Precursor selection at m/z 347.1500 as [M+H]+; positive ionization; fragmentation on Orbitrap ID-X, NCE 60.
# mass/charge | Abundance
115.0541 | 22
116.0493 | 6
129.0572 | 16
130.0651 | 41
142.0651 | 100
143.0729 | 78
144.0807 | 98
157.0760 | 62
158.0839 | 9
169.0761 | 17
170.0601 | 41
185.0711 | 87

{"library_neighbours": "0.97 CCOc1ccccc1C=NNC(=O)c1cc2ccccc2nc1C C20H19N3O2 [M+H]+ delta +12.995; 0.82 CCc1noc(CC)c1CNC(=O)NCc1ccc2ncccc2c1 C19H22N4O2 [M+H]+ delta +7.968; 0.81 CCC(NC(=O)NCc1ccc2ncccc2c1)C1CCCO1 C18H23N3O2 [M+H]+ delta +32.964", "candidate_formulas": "C20H18N4O2 (-0.7 ppm), C11H20FN8O2P (-1.0 ppm), C13H18N10S (-2.7 ppm), C16H27Cl2F3 (-4.2 ppm), C9H21ClF2N8O2 (-4.9 ppm); 37 CHNOPSFCl formulas within 5 ppm", "formula": "C20H18N4O2", "fragments": "185.0711 C11H9N2O+; 157.0760 C10H9N2+; 144.0807 C10H10N+; 143.0729 C10H9N+; 142.0651 C10H8N+", "smiles": "c1(C)nc2ccccc2cc1C(=O)NN=Cc1ccc(NC(C)=O)cc1"}
